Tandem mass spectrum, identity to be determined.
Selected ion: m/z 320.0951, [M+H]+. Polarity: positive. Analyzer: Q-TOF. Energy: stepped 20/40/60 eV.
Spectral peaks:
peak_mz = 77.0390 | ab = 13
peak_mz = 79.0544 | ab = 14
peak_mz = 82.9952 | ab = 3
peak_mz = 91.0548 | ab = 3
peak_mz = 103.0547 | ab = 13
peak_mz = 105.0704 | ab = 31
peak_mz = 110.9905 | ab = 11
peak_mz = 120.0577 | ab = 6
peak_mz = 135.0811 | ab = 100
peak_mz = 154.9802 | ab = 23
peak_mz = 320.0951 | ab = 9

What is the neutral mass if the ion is [M+H]+? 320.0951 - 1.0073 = 319.0878 Da.
Elemental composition C16H17NO4S (0.0 ppm, RDBE 9), picked from 56 formulas within 10 ppm.
Fragments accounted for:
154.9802 C6H3O3S+, loss of C10H15NO
135.0811 C9H11O+, loss of C7H7NO3S
120.0577 C8H8O+, loss of C8H10NO3S
110.9905 C5H3OS+, loss of C11H15NO3
105.0704 C8H9+, loss of C8H9NO4S
103.0547 C8H7+, loss of C8H11NO4S
79.0544 C6H7+, loss of C10H11NO4S
77.0390 C6H5+, loss of C10H13NO4S; phenyl
Give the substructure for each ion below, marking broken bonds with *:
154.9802 *C(=O)c1ccc(C(=O)O)s1
135.0811 *CCc1ccccc1OC
120.0577 *Cc1ccccc1OC
105.0704 *CCc1ccccc1*
What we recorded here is 5-{[2-(2-methoxyphenyl)ethyl](methyl)carbamoyl}thiophene-2-carboxylic acid, with formula C16H17NO4S and SMILES COc1ccccc1CCN(C)C(=O)c1ccc(C(=O)O)s1.
